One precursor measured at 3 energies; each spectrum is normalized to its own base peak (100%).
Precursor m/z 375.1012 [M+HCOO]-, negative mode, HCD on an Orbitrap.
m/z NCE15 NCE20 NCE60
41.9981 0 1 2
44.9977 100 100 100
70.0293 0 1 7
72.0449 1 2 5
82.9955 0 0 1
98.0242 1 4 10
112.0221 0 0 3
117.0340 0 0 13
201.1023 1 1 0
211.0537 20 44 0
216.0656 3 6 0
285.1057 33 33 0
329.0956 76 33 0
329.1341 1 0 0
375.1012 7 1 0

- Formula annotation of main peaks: 329.0956 C17H17N2O3S-, 285.1057 C16H17N2OS-, 211.0537 C9H11N2O2S-, 117.0340 C8H5O-, 98.0242 C4H4NO2-
- What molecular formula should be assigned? C17H18N2O3S
- Canonical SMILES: CC(O)(CNC(=O)NCc1cccs1)c1cc2ccccc2o1
